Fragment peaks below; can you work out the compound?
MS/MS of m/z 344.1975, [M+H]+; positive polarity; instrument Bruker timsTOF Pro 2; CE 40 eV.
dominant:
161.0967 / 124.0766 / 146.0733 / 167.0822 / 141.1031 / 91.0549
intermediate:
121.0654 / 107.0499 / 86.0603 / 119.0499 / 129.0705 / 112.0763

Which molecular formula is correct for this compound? C19H25N3O3. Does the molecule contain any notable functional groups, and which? lactam, methoxy, urea, benzene ring. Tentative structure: COc1cccc(C2CC2CNC(=O)N2CC(N3CCCC3=O)C2)c1. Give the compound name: rac-N-{[(1R,2R)-2-(3-methoxyphenyl)cyclopropyl]methyl}-3-(2-oxopyrrolidin-1-yl)azetidine-1-carboxamide.
